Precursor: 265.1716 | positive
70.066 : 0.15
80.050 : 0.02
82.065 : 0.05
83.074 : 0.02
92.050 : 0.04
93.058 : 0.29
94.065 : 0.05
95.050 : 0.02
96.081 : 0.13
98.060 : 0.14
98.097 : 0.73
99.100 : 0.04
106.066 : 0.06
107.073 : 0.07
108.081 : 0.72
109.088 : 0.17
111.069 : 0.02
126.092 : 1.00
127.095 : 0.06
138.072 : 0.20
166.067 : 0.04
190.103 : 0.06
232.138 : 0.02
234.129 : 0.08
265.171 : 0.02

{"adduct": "[M+H]+", "candidate_formulas": "C15H21FN2O (+2.0 ppm), C18H20N2 (+6.3 ppm), C15H24N2S (-6.4 ppm), C8H18F2N8 (+7.9 ppm), C10H24N4O2S (+8.8 ppm); 9 CHNOPSFCl formulas within 10 ppm", "formula": "C15H21FN2O", "fragments": "138.072 C8H9FN+; 126.092 C7H12NO+; 108.081 C7H10N+; 98.097 C6H12N+; 93.058 C6H7N+", "smiles": "CCc1cc(NC(=O)C2CCN(C)CC2)ccc1F", "instrument": "Bruker timsTOF Pro 2", "collision_energy": "40 eV", "ccs": "168.6"}
